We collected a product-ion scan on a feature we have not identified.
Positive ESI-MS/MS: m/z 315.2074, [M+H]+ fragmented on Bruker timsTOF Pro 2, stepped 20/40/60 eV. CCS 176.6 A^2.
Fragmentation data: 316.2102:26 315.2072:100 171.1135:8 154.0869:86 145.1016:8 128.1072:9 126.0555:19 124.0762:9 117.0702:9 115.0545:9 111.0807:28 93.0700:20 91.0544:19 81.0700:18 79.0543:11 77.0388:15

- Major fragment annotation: 154.0869 C8H12NO2+, 126.0555 C6H8NO2+, 111.0807 C7H11O+, 93.0700 C7H9+, 91.0544 C7H7+, 81.0700 C6H9+, 79.0543 C6H7+, 77.0388 C6H5+
- Proposed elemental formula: C19H26N2O2
- Which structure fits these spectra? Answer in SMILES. Cc1ccccc1C1(CNC(=O)N2CCC3(CCOC3)C2)CC1
